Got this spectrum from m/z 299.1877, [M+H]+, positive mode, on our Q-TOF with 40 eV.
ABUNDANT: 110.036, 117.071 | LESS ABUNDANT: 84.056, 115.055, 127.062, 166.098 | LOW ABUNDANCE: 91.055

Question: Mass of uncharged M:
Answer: 298.1794
Question: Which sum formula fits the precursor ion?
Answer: C17H23N4O+
Question: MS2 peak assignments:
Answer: 166.098 C8H12N3O+, 117.071 C9H9+, 115.055 C9H7+, 110.036 C4H4N3O+, 84.056 C3H6N3+
Question: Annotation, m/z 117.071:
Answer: C9H9+
Question: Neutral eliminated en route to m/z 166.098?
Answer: C9H11N
Question: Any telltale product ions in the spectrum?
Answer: 91.055 = benzyl/tropylium
Question: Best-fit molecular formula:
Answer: C17H22N4O
Question: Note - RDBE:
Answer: 9
Question: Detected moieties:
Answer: urea; benzene ring; pyrazole
Question: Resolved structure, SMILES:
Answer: n1cc(NC(=O)NC2Cc3ccccc3C2)cn1CC(C)C
